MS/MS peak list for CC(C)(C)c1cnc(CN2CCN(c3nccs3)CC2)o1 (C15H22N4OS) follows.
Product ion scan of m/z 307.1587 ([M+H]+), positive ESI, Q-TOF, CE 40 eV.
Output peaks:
S (30-100%) at m/z 82.065 96.081 127.033 182.076.
M (5-30%) at m/z 80.050 94.065 101.017 138.092 139.034 153.049 184.072.
W (0-5%) at m/z 79.054 100.022 125.017 183.074.
Collision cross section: 178.2
